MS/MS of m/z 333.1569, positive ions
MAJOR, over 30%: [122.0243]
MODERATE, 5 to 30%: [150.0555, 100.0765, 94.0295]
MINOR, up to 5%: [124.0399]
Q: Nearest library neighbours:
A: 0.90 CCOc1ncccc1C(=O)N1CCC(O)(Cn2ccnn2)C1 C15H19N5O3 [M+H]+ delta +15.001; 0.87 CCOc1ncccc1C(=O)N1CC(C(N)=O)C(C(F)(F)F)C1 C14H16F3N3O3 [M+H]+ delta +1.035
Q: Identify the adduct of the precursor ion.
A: [M+H]+
Q: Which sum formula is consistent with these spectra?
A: C16H20N4O4
Q: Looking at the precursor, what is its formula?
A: C16H21N4O4+
Q: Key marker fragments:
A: 100.0765 = methylene-morpholinium
Q: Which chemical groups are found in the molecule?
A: amide; pyridine; morpholine
Q: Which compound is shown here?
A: (2R,3S)-4-(2-ethoxypyridine-3-carbonyl)-2-methyl-3-(3-methyl-1,2,4-oxadiazol-5-yl)morpholine
Q: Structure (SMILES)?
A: CCOc1ncccc1C(=O)N1CCOC(C)C1c1nc(C)no1
Q: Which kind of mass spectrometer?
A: Bruker timsTOF Pro 2
Q: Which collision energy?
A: 40 eV
Q: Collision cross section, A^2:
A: 175.2
